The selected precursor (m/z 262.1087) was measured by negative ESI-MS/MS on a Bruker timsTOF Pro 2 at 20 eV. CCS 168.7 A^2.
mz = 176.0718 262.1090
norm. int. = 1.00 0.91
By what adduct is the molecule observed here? [M-H]-. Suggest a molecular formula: C14H17NO4. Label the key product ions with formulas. 176.0718 C10H10NO2-. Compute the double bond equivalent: 7. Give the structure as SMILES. CC(CNC(=O)c1ccc2c(c1)CCOC2)C(=O)O.
